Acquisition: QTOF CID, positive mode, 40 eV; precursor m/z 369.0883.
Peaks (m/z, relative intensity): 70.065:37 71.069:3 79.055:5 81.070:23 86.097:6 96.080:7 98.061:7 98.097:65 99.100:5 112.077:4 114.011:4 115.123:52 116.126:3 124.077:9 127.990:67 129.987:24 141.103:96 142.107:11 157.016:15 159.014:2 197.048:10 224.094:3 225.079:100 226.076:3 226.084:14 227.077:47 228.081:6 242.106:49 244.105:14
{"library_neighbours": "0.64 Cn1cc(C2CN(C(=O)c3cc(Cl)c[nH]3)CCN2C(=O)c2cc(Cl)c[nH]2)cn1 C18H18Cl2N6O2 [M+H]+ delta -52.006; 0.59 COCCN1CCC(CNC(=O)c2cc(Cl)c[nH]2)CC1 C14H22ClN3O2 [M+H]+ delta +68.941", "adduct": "[M+H]+", "neutral_mass": "368.0807", "formula": "C16H18Cl2N4O2", "precursor_ion": "C16H19Cl2N4O2+", "diagnostic_ions": "70.065 = pyrrolinium (proline/pyrrolidine immonium)", "smiles": "O=C(NCCC1CCCN1C(=O)c1cc(Cl)c[nH]1)c1cc(Cl)c[nH]1"}
